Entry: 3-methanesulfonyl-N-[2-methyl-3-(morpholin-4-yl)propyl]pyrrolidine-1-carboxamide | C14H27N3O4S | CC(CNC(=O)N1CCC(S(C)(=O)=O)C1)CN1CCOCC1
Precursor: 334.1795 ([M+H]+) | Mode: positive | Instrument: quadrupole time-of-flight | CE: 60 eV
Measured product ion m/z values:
≤ 5 %: [69.0333 [C4H5O+]; 102.0917 [C5H12NO+]; 70.0656 [C4H8N+]; 140.1074 [C8H14NO+]; 141.1037 [C7H13N2O+]; 98.0596 [C5H8NO+]; 78.0343 [C5H4N+]; 78.9845 [CH3O2S+]]
5–30 %: [81.0006 [CH5O2S+]; 133.0322 [C5H9O2S+]; 85.0397 [C3H5N2O+]; 167.1185 [C9H15N2O+]; 142.1228 [C8H16NO+]; 88.0759 [C4H10NO+]; 150.0589 [C5H12NO2S+]]
> 30 %: [127.0870 [C6H11N2O+]; 176.0380 [C6H10NO3S+]; 100.0758 [C5H10NO+]; 185.1294 [C9H17N2O2+]; 96.0449 [C5H6NO+]]
